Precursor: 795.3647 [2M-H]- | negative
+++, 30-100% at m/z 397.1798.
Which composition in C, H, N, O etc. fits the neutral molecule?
C23H22N6O
RDB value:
16
MS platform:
Bruker timsTOF Pro 2
Collision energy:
20/40/60 eV combined
Collision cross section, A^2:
280.6
